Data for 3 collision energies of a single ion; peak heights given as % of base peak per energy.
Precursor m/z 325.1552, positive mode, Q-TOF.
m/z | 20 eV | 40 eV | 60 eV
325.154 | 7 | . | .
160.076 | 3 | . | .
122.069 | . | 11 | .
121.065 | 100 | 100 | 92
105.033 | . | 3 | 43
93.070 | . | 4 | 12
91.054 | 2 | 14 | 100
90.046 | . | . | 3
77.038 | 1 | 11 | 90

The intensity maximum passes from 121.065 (C8H9O+) at low energy to 91.054 (C7H7+) at high energy.
Adduct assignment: [M+H]+
Annotate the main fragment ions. 121.065 C8H9O+; 105.033 C7H5O+; 93.070 C7H9+; 91.054 C7H7+; 77.038 C6H5+
What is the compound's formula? C19H20N2O3
Annotated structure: COC(c1ccccc1)c1nnc(COc2cc(C)cc(C)c2)o1
